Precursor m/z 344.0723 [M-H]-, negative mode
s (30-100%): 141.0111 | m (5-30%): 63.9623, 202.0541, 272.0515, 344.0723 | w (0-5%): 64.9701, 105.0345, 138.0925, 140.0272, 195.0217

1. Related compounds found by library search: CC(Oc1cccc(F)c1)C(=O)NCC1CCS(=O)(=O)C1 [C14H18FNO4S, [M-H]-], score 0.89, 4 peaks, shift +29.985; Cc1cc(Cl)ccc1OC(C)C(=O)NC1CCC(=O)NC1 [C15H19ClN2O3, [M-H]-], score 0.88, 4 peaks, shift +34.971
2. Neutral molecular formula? C15H20ClNO4S
3. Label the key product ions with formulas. 272.0515 C12H15ClNO2S-; 202.0541 C8H12NO3S-; 141.0111 C7H6ClO-; 63.9623 O2S-
4. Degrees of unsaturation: 6
5. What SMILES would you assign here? C1CC(NC(=O)C(C)Oc2cc(C)ccc2Cl)CCS1(=O)=O
6. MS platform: Orbitrap ID-X, MSn scans merged into one pseudo-MS2
7. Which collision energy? merged NCE 20/30/40/60
